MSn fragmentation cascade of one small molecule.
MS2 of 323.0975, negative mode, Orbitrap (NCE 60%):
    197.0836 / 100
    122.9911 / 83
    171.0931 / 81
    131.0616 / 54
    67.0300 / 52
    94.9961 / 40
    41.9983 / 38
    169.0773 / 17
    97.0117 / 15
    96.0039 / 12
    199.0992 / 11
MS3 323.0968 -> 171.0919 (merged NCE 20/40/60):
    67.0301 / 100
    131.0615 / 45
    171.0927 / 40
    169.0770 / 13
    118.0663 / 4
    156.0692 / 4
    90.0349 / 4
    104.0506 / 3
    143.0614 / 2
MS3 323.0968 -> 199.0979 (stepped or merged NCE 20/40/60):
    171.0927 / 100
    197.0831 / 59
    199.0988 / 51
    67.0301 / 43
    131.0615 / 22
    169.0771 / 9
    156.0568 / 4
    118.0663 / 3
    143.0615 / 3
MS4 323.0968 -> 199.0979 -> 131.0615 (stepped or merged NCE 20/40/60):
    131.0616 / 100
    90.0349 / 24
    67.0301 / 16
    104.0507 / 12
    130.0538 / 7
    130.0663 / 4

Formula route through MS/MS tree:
C17H15N4OS- -(C6H4OS)-> C11H11N4- -(C3H4N2)-> C8H7N2-
ADDUCT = [M-H]-
FORMULA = C17H16N4OS
SMILES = CC(=NNC(=O)Cc1cccs1)c1ccc(-n2ccnc2)cc1
